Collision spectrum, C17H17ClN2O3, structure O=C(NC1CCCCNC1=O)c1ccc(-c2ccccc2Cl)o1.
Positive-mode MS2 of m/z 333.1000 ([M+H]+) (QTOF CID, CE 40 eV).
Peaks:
Major, over 30% | 84.081 [C5H10N+]; 149.016 [C9H6Cl+]; 205.005 [C11H6ClO2+]
Moderate, 5 to 30% | 111.092 [C6H11N2+]; 155.082 [C7H11N2O2+]; 204.021 [C11H7ClNO+]
Collision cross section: 177.6
